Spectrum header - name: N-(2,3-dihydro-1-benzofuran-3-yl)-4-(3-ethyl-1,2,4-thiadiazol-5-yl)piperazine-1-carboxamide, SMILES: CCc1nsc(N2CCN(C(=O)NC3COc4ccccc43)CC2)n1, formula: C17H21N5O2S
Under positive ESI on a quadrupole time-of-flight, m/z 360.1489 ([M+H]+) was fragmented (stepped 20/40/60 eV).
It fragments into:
mz | relative abundance | annotation
----- | ----- | -----
242.1079 | 100 | C9H16N5OS+
360.1490 | 94 | C17H22N5O2S+
199.1022 | 83 | C8H15N4S+
225.0813 | 68 | C9H13N4OS+
119.0500 | 59 | C8H7O+
91.0549 | 39 | C7H7+
156.0598 | 14 | C6H10N3S+
127.0336 | 13 | C5H7N2S+
115.0334 | 9 | C4H7N2S+
143.0282 | 7 | 
183.0713 | 6 | C7H11N4S+
101.0175 | 6 | C3H5N2S+
CCS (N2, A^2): 179.1
